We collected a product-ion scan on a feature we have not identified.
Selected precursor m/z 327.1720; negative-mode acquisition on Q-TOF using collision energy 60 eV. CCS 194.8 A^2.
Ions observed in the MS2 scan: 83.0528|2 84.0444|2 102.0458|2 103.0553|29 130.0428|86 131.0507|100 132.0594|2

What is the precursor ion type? [M-H]-. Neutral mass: 328.1787. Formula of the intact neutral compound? C19H24N2O3. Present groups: amide; phenol; benzene ring; piperidine. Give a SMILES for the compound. C1(NC(=O)C2CCN(C(=O)C3CC3)CC2)CCc2c(O)cccc21. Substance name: 1-cyclopropanecarbonyl-N-(4-hydroxy-2,3-dihydro-1H-inden-1-yl)piperidine-4-carboxamide.
